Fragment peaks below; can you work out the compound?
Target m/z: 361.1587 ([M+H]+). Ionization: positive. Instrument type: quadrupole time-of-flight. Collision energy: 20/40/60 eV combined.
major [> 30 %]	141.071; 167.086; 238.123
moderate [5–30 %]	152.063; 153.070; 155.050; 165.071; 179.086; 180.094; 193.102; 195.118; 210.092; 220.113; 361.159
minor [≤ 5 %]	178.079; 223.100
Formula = C19H24N2O3S
Smiles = C1CC(c2cccc3ccccc23)CCN1C(=O)NCCS(C)(=O)=O
